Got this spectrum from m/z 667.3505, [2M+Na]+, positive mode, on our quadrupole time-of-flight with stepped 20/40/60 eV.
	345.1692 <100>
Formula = C19H22N4O
